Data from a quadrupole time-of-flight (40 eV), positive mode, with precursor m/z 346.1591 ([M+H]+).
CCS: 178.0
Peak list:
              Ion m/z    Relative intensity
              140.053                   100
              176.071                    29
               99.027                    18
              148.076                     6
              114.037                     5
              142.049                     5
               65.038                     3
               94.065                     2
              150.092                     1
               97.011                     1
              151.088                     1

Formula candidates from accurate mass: C18H23N3O2S (+2.1 ppm), C10H19N9O5 (+2.6 ppm), C13H23F4N3OS (+5.9 ppm), C18H20FN3O3 (+8.6 ppm); 59 CHNOPSFCl formulas within 10 ppm
Molecular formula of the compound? C18H23N3O2S
SMILES: CCC(=O)Nc1cccc(C(=O)N(C)C(C)c2sc(C)nc2C)c1
